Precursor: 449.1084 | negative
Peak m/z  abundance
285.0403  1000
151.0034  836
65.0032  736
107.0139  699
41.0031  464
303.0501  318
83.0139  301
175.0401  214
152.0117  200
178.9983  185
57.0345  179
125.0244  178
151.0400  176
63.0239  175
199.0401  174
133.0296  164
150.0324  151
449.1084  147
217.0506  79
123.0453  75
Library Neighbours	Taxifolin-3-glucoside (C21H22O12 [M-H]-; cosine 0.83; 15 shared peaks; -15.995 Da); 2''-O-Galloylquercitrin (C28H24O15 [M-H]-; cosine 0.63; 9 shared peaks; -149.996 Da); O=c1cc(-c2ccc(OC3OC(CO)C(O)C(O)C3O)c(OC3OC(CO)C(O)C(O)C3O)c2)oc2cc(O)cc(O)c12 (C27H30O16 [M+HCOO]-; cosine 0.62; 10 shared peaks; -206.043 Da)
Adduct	[M-H]-
Formula	C21H22O11
Precursor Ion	C21H21O11-
Rdbe	11
Class	Flavonoid glycosides
Groups	ketone; phenol; alcohol; glycoside; benzene ring
Smiles	CC1OC(OC2C(=O)c3c(O)cc(O)cc3OC2c2ccc(O)c(O)c2)C(O)C(O)C1O
Reported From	Smilax glabra, Vitis vinifera, Hypericum perforatum and 19 more
Instrument	Orbitrap ID-X, MSn scans merged into one pseudo-MS2
Collision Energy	stepped or merged NCE 20/30/40/60
